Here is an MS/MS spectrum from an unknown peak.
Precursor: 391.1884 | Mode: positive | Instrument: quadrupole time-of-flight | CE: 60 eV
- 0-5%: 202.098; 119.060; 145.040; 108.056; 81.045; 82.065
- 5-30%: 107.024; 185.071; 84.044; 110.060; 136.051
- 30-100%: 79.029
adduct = [M+H]+
precursor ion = C21H23N6O2+
formula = C21H22N6O2
rdbe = 14
smiles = Cc1cc(Oc2ccccc2)nc(NC2CCN(C(=O)c3cnccn3)CC2)n1
